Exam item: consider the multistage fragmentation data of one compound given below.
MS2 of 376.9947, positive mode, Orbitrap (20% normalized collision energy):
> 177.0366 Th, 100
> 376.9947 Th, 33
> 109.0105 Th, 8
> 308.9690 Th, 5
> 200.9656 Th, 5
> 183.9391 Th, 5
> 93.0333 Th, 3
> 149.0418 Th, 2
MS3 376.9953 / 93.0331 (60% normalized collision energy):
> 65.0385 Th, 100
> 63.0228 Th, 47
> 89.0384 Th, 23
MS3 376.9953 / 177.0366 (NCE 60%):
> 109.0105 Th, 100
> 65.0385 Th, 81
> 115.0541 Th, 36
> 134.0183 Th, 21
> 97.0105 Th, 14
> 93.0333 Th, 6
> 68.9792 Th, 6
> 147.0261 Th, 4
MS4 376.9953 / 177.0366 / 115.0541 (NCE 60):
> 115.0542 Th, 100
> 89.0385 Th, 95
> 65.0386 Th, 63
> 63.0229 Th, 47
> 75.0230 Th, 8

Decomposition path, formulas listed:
C16H14BrN2O2S+, minus C10H9BrN2OS gives C6H5O+
C16H14BrN2O2S+, minus C6H5BrN2O gives C10H9OS+, minus CH2OS gives C9H7+
{"adduct": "[M+H]+", "formula": "C16H13BrN2O2S", "smiles": "O=C(NCC(c1ccsc1)c1ccco1)c1cncc(Br)c1"}
